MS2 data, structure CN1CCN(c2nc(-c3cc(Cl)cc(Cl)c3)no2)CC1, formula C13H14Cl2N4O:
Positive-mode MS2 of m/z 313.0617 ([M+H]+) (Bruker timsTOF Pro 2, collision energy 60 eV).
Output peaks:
ProductMz   Intensity %
144.9613    100
108.9844    79
172.9672    15
74.0149     12
132.9612    12
98.0843     11
Collision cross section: 183.7
